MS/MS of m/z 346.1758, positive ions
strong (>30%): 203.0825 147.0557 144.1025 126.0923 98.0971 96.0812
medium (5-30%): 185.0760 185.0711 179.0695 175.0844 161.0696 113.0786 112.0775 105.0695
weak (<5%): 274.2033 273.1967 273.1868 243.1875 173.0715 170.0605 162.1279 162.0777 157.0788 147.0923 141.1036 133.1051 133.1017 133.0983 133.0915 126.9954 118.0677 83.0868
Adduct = [M+H]+
Formula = C18H23N3O4
Rdbe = 9
Smiles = CC1CC(C(=O)O)CN(C(=O)CCCc2ccc3[nH]c(=O)[nH]c3c2)C1
Instrument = Bruker timsTOF Pro 2
Collision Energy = 40 eV
Ccs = 181.3
